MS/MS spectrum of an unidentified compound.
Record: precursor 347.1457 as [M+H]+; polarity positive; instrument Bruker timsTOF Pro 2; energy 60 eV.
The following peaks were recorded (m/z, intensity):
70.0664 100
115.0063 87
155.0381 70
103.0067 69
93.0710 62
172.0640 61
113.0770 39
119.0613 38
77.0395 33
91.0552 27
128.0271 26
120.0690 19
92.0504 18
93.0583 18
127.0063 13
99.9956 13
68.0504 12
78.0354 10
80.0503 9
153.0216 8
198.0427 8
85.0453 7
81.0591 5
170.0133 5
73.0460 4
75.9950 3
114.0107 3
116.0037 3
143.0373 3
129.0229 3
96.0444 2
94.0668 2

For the [M+H]+ case the neutral comes to 347.1457 - 1.0073 = 346.1384 Da.
Taking C15H21ClF2N4O from the 74 candidates at 10 ppm (+3.5 ppm error, RDBE 6).
The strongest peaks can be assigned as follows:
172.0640 C7H11ClN3+, loss of C8H11F2NO
153.0216 C7H6ClN2+, loss of C8H16F2N2O
115.0063 C4H4ClN2+, loss of C11H18F2N2O
113.0770 C7H10F+, loss of C8H12ClFN4O
103.0067 C3H4ClN2+, loss of C12H18F2N2O
70.0664 C4H8N+, loss of C11H14ClF2N3O; pyrrolinium (proline/pyrrolidine immonium)
68.0504 C4H6N+, loss of C11H16ClF2N3O
Pieces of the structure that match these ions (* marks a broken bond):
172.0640 *N1CCC(n2cc(Cl)cn2)C1
153.0216 *CCC(C*)n1cc(Cl)cn1
115.0063 *C(*)n1cc(Cl)cn1
103.0067 *n1cc(Cl)cn1
In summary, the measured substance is Clc1cnn(C2CCN(C(=O)NC3CCC(C(F)F)CC3)C2)c1, of composition C15H21ClF2N4O.
